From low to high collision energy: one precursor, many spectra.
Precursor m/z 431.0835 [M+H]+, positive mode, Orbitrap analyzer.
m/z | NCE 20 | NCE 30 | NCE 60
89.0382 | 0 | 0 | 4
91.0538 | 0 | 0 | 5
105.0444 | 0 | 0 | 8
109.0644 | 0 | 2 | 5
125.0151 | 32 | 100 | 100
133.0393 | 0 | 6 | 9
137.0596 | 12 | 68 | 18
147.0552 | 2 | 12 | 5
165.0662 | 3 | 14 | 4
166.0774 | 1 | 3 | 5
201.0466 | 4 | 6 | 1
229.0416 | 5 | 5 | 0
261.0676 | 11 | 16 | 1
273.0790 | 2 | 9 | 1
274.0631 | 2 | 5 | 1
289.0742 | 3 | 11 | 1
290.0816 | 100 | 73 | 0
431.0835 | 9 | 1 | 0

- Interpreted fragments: 289.0742 C15H14ClN2O2+; 165.0662 C8H9N2O2+; 147.0552 C8H7N2O+; 137.0596 C8H9O2+; 125.0151 C7H6Cl+
- Formula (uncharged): C21H19ClN2O4S
- Tentative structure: N(=Cc1cccc(OC)c1OCc1cccc(Cl)c1)NS(=O)(=O)c1ccccc1
